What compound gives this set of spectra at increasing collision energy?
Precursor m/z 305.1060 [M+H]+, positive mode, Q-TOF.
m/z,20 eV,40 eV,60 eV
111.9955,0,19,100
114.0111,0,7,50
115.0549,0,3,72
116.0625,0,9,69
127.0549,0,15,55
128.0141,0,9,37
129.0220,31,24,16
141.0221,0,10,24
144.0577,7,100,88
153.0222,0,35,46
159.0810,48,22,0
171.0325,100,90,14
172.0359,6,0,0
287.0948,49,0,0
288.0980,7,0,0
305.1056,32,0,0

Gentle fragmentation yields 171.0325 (C7H8ClN2O+) as the main ion, while stronger fragmentation makes 111.9955 (C5H3ClN+) the main ion.
Question: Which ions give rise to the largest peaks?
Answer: 287.0948 C16H16ClN2O+; 171.0325 C7H8ClN2O+; 159.0810 C11H11O+; 153.0222 C7H6ClN2+; 141.0221 C6H6ClN2+; 129.0220 C5H6ClN2+; 127.0549 C10H7+; 116.0625 C9H8+
Question: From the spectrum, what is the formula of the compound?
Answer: C16H17ClN2O2
Question: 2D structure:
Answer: COc1cccc(C2CC(O)CN2c2ncccc2Cl)c1
